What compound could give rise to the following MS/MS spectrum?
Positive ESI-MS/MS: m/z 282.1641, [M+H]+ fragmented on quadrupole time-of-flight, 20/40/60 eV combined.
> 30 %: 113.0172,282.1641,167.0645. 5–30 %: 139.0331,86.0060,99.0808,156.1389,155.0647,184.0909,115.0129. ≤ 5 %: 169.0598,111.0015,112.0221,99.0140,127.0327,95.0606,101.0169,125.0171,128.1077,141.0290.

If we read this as [M+H]+, the neutral should be 282.1641 - 1.0073 = 281.1568 Da.
Note: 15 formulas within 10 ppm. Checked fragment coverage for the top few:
C11H24FN3O2S -1.8 ppm, 15%
C14H23N3OS +2.3 ppm, 96%
C13H25ClFNO2 +3.7 ppm, 77%
C7H20FN9S +7.8 ppm, 78%
The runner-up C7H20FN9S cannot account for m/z 128.1077, which C14H23N3OS explains as C7H14NO+.
C14H23N3OS accounts for the largest share of fragment intensity and is selected (+2.3 ppm, RDBE 5).
What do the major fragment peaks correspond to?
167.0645 C8H11N2S+, loss of C6H13NO
156.1389 C9H18NO+, loss of C5H6N2S
155.0647 C7H11N2S+, loss of C7H13NO
139.0331 C6H7N2S+, loss of C8H17NO
113.0172 C4H5N2S+, loss of C10H19NO
99.0808 C6H11O+, loss of C8H13N3S
86.0060 C3H4NS+, loss of C11H20N2O
Structural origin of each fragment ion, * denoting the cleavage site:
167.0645 *C1CCN(c2nccs2)CC1
155.0647 *CCN(CC*)c1nccs1
99.0808 *CC1(C)CCCO1
86.0060 *c1nccs1
On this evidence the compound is N-[(2-methyloxolan-2-yl)methyl]-1-(1,3-thiazol-2-yl)piperidin-4-amine (C14H23N3OS), SMILES CC1(CNC2CCN(c3nccs3)CC2)CCCO1.
